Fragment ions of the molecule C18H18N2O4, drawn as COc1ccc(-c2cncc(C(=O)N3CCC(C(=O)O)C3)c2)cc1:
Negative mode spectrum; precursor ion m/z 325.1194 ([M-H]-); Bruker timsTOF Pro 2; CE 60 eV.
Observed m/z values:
{142.043: 1000 / 168.046: 167 / 169.054: 250}
